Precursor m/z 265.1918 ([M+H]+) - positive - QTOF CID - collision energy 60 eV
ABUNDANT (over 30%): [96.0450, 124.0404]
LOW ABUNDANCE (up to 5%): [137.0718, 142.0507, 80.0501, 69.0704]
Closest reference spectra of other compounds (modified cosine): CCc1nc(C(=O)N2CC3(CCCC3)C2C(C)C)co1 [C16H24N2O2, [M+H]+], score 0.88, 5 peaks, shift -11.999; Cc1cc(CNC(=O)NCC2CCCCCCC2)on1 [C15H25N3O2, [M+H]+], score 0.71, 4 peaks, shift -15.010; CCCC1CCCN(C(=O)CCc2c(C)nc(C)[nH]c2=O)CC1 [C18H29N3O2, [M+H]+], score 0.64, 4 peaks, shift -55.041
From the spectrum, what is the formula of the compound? C15H24N2O2
Identify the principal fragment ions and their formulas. 137.0718 C7H9N2O+, 124.0404 C6H6NO2+, 96.0450 C5H6NO+
Contained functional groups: amide
Assigned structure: CCc1nc(C(=O)N(C)C2CCC(CC)CC2)co1
